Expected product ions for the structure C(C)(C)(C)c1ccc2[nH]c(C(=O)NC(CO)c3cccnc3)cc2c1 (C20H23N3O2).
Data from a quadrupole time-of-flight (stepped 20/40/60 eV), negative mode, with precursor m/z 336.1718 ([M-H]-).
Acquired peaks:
{"msms": [[156.083, 0.56, "C11H10N-"], [157.089, 0.43, "C11H11N-"], [172.114, 1.00, "C12H14N-"], [173.084, 0.09], [214.126, 0.21, "C14H16NO-"], [306.159, 0.88], [318.158, 0.24], [336.176, 0.24, "C20H22N3O2-"]]}
CCS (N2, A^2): 202.4
